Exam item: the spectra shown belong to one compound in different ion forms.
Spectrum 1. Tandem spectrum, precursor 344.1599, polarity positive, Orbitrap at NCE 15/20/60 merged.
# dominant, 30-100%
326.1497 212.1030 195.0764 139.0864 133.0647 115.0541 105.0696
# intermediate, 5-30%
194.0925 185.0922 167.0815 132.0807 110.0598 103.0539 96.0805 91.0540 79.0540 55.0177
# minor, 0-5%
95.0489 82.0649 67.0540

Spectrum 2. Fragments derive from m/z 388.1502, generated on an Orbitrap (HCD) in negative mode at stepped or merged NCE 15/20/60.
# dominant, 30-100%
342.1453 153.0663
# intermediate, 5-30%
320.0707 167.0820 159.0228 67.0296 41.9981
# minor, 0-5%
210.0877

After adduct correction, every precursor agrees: 343.1526 from 344.1599 as [M+H]+; 343.1520 from 388.1502 as [M+HCOO]-.
Question: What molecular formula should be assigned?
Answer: C18H21N3O4
Question: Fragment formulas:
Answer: from the [M+HCOO]- precursor, 342.1453 C18H20N3O4-, 167.0820 C8H11N2O2-, 153.0663 C7H9N2O2-, 67.0296 C3H3N2-, 41.9981 CNO-
Question: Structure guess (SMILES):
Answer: O=C(CN1C(=O)NC2(CCCC2)C1=O)NC1c2ccccc2CC1O
